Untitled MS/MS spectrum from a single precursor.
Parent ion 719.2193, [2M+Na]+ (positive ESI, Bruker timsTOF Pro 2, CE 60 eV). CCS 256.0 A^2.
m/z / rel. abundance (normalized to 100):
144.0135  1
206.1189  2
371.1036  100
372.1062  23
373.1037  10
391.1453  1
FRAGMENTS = 371.1036 C17H20N2NaO4S+
FORMULA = C17H20N2O4S
SMILES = C1(=O)CSCN1CC(=O)N1CCCC1c1cccc2c1OCCO2
